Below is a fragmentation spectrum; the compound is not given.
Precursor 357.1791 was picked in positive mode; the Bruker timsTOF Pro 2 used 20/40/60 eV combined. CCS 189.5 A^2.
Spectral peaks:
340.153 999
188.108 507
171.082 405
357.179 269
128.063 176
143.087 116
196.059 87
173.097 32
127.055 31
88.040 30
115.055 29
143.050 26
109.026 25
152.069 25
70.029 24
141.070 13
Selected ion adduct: [M+H]+. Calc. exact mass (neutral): 356.1712. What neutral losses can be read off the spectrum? H3N (ammonia) to 340.153. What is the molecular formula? C18H23F3N2O2. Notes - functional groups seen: amide; primary amine; benzene ring; morpholine; trifluoromethyl. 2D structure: FC(F)(F)C1OCCN(C(=O)c2ccc3c(c2)C(CN)CCC3)C1C.
